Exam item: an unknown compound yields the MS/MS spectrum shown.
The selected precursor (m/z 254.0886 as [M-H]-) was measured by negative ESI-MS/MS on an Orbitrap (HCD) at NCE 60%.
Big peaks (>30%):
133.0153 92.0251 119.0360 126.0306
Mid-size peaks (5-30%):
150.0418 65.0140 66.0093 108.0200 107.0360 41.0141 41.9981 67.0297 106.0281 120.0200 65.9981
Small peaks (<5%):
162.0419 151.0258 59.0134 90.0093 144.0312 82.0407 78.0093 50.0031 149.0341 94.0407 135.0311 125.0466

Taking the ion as [M-H]-, the neutral mass is 254.0886 + 1.0073 = 255.0959 Da.
Entry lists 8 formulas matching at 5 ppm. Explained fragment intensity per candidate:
C10H14FN5S +1.9 ppm, 51%
C7H15F2N5OS -2.6 ppm, 21%
C9H13N5O4 -3.4 ppm, 99%
C8H16F2N3O2P +4.1 ppm, 30%
Discriminating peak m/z 133.0153: C9H13N5O4 explains as C5HN4O-; C10H14FN5S has no candidate.
Highest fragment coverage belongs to C9H13N5O4, which deviates by -3.4 ppm and has RDBE 6.
Diagnostic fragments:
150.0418 C5H4N5O-, loss of C4H8O3
133.0153 C5HN4O-, loss of C4H11NO3
120.0200 C5H2N3O-, loss of C4H10N2O3
119.0360 C5H3N4-, loss of C4H9NO4
107.0360 C4H3N4-, loss of C5H9NO4
106.0281 C4H2N4-, loss of C5H10NO4
41.9981 CNO-, loss of C8H12N4O3; cyanate
Fragment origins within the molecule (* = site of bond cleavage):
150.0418 *n1cnc2c(=O)nc(N)[nH]c21
133.0153 *c1nc(=O)c2ncn(*)c2[nH]1
Hit: Ganciclovir, C9H13N5O4, Nc1nc(=O)c2ncn(COC(CO)CO)c2[nH]1
